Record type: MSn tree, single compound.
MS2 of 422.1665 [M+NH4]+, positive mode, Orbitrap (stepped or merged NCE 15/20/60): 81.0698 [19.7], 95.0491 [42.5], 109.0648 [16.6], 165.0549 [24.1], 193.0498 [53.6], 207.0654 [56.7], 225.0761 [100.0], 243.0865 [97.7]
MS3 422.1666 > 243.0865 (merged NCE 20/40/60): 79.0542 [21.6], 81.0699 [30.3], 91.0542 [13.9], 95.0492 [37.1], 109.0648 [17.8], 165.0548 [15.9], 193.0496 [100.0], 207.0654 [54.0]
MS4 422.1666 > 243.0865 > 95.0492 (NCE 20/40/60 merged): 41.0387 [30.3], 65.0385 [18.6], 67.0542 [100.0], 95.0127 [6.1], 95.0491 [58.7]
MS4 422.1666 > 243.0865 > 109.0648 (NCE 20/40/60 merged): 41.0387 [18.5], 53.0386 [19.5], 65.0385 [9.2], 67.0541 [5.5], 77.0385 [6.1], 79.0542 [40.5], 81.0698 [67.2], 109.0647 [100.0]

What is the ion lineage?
C17H28NO11+ -(C6H13NO5)-> C11H15O6+ -(C5H8O5)-> C6H7O+
C17H28NO11+ -(C6H13NO5)-> C11H15O6+ -(C4H6O5)-> C7H9O+
FORMULA	C17H24O11
NP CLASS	Terpenoids > Monoterpenoids
SMILES	COC(=O)C1=COC(OC2OC(CO)C(O)C(O)C2O)C2C(C)CC(=O)C12O
NAME	Hastatoside
